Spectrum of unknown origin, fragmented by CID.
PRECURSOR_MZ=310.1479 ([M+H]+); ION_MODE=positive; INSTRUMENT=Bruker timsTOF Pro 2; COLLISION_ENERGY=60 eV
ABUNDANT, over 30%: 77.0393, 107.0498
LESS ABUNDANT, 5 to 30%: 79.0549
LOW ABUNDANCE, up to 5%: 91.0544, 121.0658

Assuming [M+H]+, what neutral mass results? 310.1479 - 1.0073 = 309.1406 Da.
Neutral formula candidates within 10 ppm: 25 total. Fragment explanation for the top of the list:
C16H21ClFN3 -0.6 ppm, 100%
C14H17F2N5O +1.6 ppm, 100%
C16H23NO3S +2.5 ppm, 100%
C13H19N5O4 -10.0 ppm, 100%
Both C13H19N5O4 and C16H23NO3S rationalize the MS/MS pattern to the same extent, and the correct formula is C16H23NO3S (+2.5 ppm, RDBE 6).
Fragment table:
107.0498 C7H7O+, loss of C9H17NO2S
79.0549 C6H7+, loss of C10H17NO3S
77.0393 C6H5+, loss of C10H19NO3S; phenyl
Fragment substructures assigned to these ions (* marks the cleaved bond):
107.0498 *Cc1ccccc1O*
79.0549 *c1ccccc1*
77.0393 *c1ccccc1*
The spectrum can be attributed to 4-{[2-(cyclopentyloxy)phenyl]methyl}-1lambda6-thiomorpholine-1,1-dione, C16H23NO3S, O=S1(=O)CCN(Cc2ccccc2OC2CCCC2)CC1.
